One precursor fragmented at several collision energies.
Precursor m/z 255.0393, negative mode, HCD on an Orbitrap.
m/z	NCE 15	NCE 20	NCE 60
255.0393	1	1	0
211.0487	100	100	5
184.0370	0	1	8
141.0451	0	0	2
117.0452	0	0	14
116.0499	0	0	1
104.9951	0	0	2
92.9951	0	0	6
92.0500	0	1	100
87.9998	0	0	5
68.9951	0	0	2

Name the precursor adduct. [M-H]-
Note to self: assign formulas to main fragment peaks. 211.0487 C10H6F3N2-
Anyone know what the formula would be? C11H7F3N2O2
Structure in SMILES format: O=C(O)c1cnn(-c2ccccc2)c1C(F)(F)F
